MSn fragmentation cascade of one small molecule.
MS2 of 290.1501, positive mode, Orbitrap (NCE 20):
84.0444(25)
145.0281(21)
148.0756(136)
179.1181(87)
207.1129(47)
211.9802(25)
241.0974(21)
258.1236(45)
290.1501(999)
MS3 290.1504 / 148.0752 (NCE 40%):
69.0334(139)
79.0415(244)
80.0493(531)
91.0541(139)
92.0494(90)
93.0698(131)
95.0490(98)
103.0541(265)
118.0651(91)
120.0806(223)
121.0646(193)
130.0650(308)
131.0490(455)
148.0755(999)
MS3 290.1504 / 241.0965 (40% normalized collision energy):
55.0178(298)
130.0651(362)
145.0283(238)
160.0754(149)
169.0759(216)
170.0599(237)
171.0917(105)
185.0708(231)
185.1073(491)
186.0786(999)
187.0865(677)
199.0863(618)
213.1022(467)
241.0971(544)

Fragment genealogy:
C15H20N3O3+, minus C6H10N2O2 gives C9H10NO+
C15H20N3O3+, minus CH7NO gives C14H13N2O2+
Adduct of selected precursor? [M+H]+. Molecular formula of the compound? C15H19N3O3. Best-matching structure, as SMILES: CN(C(=O)C1CCC(=O)N1)C1CCOC1c1cccnc1.
